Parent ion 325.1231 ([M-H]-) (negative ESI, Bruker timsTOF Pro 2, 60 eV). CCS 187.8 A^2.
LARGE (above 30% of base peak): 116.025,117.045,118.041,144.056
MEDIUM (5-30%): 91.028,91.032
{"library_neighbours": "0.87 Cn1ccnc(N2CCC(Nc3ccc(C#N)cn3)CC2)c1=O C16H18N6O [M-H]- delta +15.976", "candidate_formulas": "C18H19ClN4 (+1.7 ppm), C15H19FN2O5 (+7.9 ppm), C11H18N8O2S (+9.3 ppm); 53 CHNOPSFCl formulas within 10 ppm", "formula": "C18H19ClN4", "fragments": "144.056 C8H6N3-, 118.041 C6H4N3-, 117.045 C7H5N2-, 116.025 C6H2N3-, 91.028 C5H3N2-", "smiles": "N#Cc1ccc(NC2CCN(Cc3ccc(Cl)cc3)CC2)nc1"}
